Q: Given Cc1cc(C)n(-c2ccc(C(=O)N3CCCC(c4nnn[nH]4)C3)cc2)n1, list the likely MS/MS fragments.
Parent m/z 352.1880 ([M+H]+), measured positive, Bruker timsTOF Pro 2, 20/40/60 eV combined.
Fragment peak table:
strong (>30%): 199.087
medium (5-30%): 130.066 171.092 352.188
weak (<5%): 103.055 128.060 132.069 144.082 156.069 170.084 309.172 324.183
Collision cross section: 178.3
